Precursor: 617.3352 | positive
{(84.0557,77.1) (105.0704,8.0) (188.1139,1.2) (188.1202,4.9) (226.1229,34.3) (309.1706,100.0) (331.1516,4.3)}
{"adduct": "[2M+H]+", "neutral_mass": "308.1637", "formula": "C18H20N4O", "fragments": "309.1706 C18H21N4O+; 226.1229 C15H16NO+; 105.0704 C8H9+; 84.0557 C3H6N3+", "smiles": "Cc1ccccc1COc1cccc(NCc2nncn2C)c1", "instrument": "Bruker timsTOF Pro 2", "collision_energy": "40 eV", "ccs": "238.0"}
